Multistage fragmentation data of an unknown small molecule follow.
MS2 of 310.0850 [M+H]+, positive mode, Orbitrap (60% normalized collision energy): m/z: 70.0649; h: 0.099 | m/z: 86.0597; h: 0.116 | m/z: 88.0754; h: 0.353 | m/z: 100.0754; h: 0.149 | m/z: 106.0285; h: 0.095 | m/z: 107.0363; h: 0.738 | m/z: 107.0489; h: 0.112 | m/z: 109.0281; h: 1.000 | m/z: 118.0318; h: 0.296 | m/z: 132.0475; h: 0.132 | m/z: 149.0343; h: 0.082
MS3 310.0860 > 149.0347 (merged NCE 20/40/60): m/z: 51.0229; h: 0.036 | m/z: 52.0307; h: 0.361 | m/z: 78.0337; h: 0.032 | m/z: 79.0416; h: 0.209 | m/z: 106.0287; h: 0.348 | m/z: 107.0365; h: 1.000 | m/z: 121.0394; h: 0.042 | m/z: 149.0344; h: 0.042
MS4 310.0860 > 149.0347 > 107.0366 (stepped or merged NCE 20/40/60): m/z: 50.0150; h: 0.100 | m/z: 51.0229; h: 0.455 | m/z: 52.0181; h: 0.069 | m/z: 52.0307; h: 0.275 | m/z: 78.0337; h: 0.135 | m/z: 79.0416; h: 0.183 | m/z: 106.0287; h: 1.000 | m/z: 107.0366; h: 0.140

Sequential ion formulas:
C13H16N3O4S+ -(C6H11NO2S)-> C7H5N2O2+ -(CNO)-> C6H5NO+
What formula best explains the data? C13H15N3O4S. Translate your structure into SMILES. Cc1occc1-c1nnc(SCC(=O)N2CCOCC2)o1. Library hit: 2-{[5-(2-methylfuran-3-yl)-1,3,4-oxadiazol-2-yl]sulfanyl}-1-(morpholin-4-yl)ethanone.
